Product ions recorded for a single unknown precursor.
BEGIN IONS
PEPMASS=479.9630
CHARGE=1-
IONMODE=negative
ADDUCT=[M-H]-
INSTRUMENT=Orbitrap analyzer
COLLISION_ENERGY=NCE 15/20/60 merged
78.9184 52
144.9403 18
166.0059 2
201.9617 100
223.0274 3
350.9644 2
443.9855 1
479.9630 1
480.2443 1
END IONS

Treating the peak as [M-H]- leaves a neutral of 479.9630 + 1.0073 = 480.9703 Da.
Allowing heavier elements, C18H14BrCl2N5O2 fits at -1.1 ppm (RDBE 13).
Annotated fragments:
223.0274 C10H8ClN2O2-, loss of C8H5BrClN3
144.9403 C3H2BrN2-, loss of C15H11Cl2N3O2
78.9184 Br-, loss of C18H13Cl2N5O2; bromide
Portions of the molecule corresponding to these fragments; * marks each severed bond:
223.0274 *C(=O)Nc1c(C)cc(Cl)cc1C(=O)NC
144.9403 *c1cc(Br)nn1*
Matched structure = Chlorantraniliprole, C18H14BrCl2N5O2, CNC(=O)c1cc(Cl)cc(C)c1NC(=O)c1cc(Br)nn1-c1ncccc1Cl
Based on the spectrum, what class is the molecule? Organoheterocyclic compounds > Pyridines and derivatives > Pyrazolylpyridines
